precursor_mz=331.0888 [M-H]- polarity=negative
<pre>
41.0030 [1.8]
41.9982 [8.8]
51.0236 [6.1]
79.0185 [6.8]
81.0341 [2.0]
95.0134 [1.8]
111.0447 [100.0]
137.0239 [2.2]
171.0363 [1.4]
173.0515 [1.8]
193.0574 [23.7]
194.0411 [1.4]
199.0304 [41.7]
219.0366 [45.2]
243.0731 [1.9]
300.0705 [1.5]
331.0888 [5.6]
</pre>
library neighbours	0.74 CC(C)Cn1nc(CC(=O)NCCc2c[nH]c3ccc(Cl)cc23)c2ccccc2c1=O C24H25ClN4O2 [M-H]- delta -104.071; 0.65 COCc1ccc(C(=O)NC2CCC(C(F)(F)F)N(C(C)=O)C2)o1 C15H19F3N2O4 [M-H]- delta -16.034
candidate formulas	C12H15ClF2N6O (-1.0 ppm), C14H18ClF5O (-1.7 ppm), C17H14F2N2O3 (-3.5 ppm); 40 CHNOPSFCl formulas within 5 ppm
formula	C17H14F2N2O3
fragments	219.0366 C14H4FN2-, 193.0574 C10H7F2N2-, 111.0447 C6H7O2-
class	Quinolines and derivatives / Haloquinolines
smiles	COCc1ccc(C(=O)Nc2cc(C)nc3c(F)cc(F)cc23)o1
instrument	Orbitrap ID-X
collision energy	NCE 45
